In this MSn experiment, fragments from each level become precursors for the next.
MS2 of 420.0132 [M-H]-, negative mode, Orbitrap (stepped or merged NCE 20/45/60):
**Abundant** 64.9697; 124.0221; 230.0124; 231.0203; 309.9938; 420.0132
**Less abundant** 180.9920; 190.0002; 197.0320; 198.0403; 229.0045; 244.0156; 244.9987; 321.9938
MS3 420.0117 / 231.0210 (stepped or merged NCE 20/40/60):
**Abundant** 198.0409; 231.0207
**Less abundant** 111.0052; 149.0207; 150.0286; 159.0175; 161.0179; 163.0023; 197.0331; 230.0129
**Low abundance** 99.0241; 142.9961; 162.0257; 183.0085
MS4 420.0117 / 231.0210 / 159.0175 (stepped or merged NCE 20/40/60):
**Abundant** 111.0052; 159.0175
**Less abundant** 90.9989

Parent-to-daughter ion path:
C15H13F3N3O2S3-, minus C6H7NO2S2 gives C9H6F3N2S-
- Give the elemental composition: C15H14F3N3O2S3
- Structure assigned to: 2-METHYL-N-[2-(THIOPHEN-2-YL)ETHYL]-5-[5-(TRIFLUOROMETHYL)-1H-PYRAZOL-3-YL]THIOPHENE-3-SULFONAMIDE
- Top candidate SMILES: FC(F)(F)c1cc(-c2cc(S(=O)(=O)NCCc3cccs3)c(C)s2)n[nH]1
